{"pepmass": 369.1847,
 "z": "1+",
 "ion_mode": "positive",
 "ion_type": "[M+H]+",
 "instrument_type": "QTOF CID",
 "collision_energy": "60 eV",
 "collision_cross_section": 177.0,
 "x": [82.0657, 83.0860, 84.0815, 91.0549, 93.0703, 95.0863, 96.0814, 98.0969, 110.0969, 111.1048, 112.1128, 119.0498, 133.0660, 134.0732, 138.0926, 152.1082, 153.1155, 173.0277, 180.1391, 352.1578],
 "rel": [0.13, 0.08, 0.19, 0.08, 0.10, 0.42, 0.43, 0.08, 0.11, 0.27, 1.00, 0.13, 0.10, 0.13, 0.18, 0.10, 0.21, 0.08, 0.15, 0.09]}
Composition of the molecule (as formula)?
C18H28N2O4S
SMILES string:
CC1CCCN(C(=O)CCCOc2ccc(S(C)(=O)=O)cc2)C1CN
